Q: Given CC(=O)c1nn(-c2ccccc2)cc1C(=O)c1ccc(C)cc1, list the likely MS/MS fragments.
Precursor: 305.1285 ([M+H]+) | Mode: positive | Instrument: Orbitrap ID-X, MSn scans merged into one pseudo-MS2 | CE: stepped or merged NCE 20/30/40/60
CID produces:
m_z <- c(213.066, 43.018, 305.129, 171.055, 104.049, 116.049, 95.049)
rel <- c(1000, 419, 235, 143, 47, 31, 22)
assignment <- c("C12H9N2O2+", "C2H3O+", "C19H17N2O2+", "C10H7N2O+", NA, NA, NA)
